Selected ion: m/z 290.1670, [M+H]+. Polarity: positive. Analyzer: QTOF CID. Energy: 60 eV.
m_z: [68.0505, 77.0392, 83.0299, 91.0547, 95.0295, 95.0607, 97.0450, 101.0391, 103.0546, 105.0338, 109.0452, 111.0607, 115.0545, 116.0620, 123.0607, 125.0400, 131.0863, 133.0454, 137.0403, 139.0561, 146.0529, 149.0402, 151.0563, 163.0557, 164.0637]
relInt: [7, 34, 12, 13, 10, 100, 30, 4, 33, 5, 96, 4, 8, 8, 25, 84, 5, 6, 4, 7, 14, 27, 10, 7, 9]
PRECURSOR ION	C16H21FN3O+
FRAGMENTS	125.0400 C7H6FO+; 109.0452 C7H6F+; 95.0607 C5H7N2+
DIAGNOSTIC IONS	109.0452 = fluorobenzyl; 91.0547 = benzyl/tropylium
FORMULA	C16H20FN3O
GROUPS	secondary amine, benzene ring, imidazole, aryl fluoride
SMILES	Cn1cnc(CNC2CC(C)(C)Oc3ccc(F)cc32)c1
